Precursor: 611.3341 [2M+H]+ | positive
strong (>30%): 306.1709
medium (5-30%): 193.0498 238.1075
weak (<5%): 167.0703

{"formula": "C17H23NO4", "smiles": "CCN(C(=O)c1cc(OC)c2c(c1)OCCO2)C1CCCC1", "instrument": "Bruker timsTOF Pro 2", "collision_energy": "40 eV", "ccs": "244.6"}
